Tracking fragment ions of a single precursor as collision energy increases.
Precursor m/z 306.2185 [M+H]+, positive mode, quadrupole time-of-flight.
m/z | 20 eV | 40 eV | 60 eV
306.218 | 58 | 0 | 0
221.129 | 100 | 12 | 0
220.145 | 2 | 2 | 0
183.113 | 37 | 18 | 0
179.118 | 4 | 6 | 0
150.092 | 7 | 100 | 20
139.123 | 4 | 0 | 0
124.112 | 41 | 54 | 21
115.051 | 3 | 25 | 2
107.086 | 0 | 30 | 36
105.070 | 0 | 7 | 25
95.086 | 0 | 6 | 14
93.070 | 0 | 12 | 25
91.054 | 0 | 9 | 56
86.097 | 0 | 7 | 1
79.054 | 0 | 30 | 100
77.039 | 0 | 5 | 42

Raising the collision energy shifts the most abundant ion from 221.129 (C12H17N2O2+) to 79.054 (C6H7+).
fragments: 221.129 C12H17N2O2+; 183.113 C9H15N2O2+; 150.092 C9H12NO+; 124.112 C8H14N+; 115.051 C4H7N2O2+; 107.086 C8H11+; 105.070 C8H9+; 95.086 C7H11+
formula: C17H27N3O2
smiles: O=C(CCNC(=O)N1CC2CC=CCC2C1)NC1CCCC1
